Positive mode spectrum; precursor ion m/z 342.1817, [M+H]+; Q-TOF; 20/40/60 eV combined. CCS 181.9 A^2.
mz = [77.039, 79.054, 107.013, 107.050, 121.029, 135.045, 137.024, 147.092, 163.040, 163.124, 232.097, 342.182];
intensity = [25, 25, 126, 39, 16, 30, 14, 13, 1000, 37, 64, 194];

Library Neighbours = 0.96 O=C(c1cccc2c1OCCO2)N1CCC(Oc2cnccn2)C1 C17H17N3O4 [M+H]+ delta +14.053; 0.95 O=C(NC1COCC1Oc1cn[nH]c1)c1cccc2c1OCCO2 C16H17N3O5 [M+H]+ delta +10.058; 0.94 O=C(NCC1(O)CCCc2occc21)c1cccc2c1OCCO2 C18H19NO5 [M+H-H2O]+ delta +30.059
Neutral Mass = 341.1739
Candidate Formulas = C12H23N9OS (-0.6 ppm), C19H23N3O3 (+1.4 ppm), C11H28ClN7OS (-6.0 ppm), C14H21F2N7O (-9.2 ppm); 43 CHNOPSFCl formulas within 10 ppm
Formula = C19H23N3O3
Fragments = 232.097 C13H14NO3+; 163.124 C10H15N2+; 163.040 C9H7O3+; 107.050 C7H7O+; 107.013 C6H3O2+
Groups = amide; benzene ring; pyrrolidine; pyrazole
Smiles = Cc1nn(C)c(C)c1C1CCCN1C(=O)c1cccc2c1OCCO2
